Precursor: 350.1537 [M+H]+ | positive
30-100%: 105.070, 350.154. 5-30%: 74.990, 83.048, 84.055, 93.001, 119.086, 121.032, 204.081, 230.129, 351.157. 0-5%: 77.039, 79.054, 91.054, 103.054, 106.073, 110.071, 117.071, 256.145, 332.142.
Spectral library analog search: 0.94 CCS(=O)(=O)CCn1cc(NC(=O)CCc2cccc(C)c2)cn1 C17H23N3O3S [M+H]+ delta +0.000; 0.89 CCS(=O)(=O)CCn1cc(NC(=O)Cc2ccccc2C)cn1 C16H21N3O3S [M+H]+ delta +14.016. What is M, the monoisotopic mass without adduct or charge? 349.1460. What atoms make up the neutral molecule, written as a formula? C17H23N3O3S. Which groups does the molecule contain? amide; sulfone; benzene ring; pyrazole. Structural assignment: CCS(=O)(=O)CCn1cc(NC(=O)CCc2ccc(C)cc2)cn1. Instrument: Bruker timsTOF Pro 2. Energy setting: stepped 20/40/60 eV. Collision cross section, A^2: 186.2.
